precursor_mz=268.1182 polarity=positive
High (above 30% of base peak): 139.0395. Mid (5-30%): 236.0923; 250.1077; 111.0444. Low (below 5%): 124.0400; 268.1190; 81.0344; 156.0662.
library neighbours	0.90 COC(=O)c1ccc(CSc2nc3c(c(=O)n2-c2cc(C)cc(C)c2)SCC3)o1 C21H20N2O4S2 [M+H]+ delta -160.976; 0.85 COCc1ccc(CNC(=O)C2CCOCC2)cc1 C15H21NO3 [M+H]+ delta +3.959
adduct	[M+H]+
formula	C13H17NO5
neutral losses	H2O (water) to 250.1077; CH4O (methanol) to 236.0923
name	(1S,3R)-3-[5-(methoxymethyl)furan-2-amido]cyclopentane-1-carboxylic acid
smiles	COCc1ccc(C(=O)NC2CCC(C(=O)O)C2)o1
instrument	Bruker timsTOF Pro 2
collision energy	20 eV
